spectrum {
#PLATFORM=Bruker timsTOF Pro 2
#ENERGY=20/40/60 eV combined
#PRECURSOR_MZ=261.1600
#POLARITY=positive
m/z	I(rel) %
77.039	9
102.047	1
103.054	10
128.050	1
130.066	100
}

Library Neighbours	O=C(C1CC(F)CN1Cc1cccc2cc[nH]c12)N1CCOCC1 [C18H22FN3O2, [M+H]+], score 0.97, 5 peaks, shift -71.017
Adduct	[M+H]+
Candidate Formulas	C15H20N2O2 (+0.9 ppm), C10H20F4N2O (+5.9 ppm), C14H25ClO2 (-6.1 ppm); 8 CHNOPSFCl formulas within 10 ppm
Formula	C15H20N2O2
Fragments	130.066 C9H8N+; 77.039 C6H5+
Name	(2S)-2-hydroxy-N-[(1H-indol-4-yl)methyl]-N,3-dimethylbutanamide
Smiles	CC(C)C(O)C(=O)N(C)Cc1cccc2[nH]ccc12
